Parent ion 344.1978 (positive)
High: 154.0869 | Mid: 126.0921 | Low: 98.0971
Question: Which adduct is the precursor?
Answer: [M+H]+
Question: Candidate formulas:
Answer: C16H26FN3O4 (-0.6 ppm), C19H25N3O3 (+2.7 ppm), C14H25F4N3O2 (+6.5 ppm); 40 CHNOPSFCl formulas within 10 ppm
Question: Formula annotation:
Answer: C19H25N3O3
Question: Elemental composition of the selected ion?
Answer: C19H26N3O3+
Question: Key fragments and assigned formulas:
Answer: 154.0869 C8H12NO2+; 126.0921 C7H12NO+
Question: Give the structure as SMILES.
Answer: COc1ccc2[nH]cc(CCNC(=O)CN3CCCCCC3=O)c2c1
Question: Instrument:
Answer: Bruker timsTOF Pro 2
Question: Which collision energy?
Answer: 20 eV
Question: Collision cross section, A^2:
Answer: 177.0
